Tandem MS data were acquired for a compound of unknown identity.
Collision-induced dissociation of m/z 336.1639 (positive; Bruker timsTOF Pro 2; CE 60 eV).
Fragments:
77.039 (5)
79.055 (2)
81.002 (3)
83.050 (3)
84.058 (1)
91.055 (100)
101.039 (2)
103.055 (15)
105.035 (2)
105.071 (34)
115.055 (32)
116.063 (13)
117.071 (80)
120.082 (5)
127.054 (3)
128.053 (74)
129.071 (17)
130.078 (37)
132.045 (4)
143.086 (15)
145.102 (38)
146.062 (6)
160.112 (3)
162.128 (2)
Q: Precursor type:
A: [M+H]+
Q: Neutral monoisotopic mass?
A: 335.1555
Q: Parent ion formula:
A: C18H26NO3S+
Q: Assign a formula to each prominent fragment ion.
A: 145.102 C11H13+; 130.078 C10H10+; 117.071 C9H9+; 105.071 C8H9+; 91.055 C7H7+
Q: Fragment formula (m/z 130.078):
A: C10H10+
Q: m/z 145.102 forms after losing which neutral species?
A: C7H13NO3S
Q: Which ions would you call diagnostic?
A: 91.055 = benzyl/tropylium, 77.039 = phenyl
Q: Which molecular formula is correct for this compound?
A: C18H25NO3S
Q: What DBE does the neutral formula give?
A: 7
Q: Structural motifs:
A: amide; benzene ring; pyrrolidine
Q: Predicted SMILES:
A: CC1CC(c2ccccc2)CN1C(=O)CC1(CS(C)(=O)=O)CC1
